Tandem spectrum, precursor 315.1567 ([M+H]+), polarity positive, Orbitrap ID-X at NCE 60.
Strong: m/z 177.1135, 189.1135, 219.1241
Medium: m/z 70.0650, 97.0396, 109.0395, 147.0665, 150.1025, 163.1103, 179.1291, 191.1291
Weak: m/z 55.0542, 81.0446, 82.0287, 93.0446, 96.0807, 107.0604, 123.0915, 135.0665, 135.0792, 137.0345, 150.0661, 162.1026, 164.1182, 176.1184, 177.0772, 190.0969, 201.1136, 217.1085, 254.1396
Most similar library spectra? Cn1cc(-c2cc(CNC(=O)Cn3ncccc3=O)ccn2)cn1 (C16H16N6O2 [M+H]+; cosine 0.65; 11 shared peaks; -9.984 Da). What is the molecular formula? C15H18N6O2. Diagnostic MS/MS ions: 70.0650 = pyrrolinium (proline/pyrrolidine immonium). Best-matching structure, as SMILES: O=C(COc1ncccn1)NCc1nccc(N2CCCC2)n1.
